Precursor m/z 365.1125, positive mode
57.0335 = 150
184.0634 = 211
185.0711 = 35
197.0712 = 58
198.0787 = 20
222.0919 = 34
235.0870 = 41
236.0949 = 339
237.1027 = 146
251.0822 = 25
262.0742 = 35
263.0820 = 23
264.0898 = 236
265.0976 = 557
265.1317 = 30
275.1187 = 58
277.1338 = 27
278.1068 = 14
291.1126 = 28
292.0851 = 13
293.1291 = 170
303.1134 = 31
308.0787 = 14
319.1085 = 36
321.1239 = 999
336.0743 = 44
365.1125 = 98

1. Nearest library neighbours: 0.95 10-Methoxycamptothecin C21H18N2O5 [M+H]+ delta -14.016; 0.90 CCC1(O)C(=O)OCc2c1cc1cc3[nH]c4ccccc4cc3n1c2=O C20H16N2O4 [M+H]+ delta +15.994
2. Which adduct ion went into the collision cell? [M+H]+
3. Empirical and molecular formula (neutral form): C20H16N2O5
4. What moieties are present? lactone, phenol, alcohol, benzene ring, pyridine
5. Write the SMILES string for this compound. CCC1(O)C(=O)OCc2c1cc1n(c2=O)Cc2cc3c(O)cccc3nc2-1
6. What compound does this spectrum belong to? 10-Hydroxycamptothecin
7. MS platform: Orbitrap ID-X
8. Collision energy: 45% (normalized)
